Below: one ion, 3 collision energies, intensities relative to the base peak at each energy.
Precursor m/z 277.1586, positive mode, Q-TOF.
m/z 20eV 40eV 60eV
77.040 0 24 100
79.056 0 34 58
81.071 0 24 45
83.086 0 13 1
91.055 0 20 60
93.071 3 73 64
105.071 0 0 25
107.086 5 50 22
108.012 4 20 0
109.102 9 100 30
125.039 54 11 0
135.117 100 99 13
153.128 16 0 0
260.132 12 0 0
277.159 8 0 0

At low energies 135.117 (C10H15+) dominates the spectrum; 77.040 (C6H5+) does so at high energies.
- By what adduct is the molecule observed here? [M+H]+
- Based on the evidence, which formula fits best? C12H24N2O3S
- Compound: 3-cyclohexyl-N-(2-sulfamoylethyl)butanamide
- Enter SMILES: CC(CC(=O)NCCS(N)(=O)=O)C1CCCCC1
